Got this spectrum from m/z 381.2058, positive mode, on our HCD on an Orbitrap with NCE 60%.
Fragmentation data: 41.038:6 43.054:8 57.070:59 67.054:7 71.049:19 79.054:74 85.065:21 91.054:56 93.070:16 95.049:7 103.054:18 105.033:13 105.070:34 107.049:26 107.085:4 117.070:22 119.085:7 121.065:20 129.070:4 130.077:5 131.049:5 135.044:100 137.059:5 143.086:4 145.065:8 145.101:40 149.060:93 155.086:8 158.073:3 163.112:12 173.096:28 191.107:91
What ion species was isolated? [M+H]+
What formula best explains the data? C24H28O4
Structure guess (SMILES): CCCC=C1OC(=O)C2=C1CCC1C3C=C4C(=O)OC(=CCCC)C4(CC3)C21
Annotated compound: Levistilide A
